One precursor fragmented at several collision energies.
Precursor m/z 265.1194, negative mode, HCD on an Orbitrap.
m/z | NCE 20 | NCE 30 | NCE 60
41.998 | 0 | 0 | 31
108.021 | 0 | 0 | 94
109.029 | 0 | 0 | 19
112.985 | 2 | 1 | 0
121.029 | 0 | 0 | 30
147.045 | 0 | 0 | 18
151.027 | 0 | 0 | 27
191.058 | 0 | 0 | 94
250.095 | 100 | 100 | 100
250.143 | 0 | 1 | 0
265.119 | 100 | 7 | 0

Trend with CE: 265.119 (C13H17N2O4-) dominant early, 250.095 (C12H14N2O4-) dominant late.
Adduct	[M-H]-
Fragments	250.095 C12H14N2O4-, 191.058 C10H9NO3-, 151.027 C7H5NO3-, 147.045 C9H7O2-, 121.029 C7H5O2-, 109.029 C6H5O2-, 108.021 C6H4O2-, 41.998 CNO-
Formula	C13H18N2O4
Smiles	COc1ccc(O)c(C(=O)NCC2CNCCO2)c1
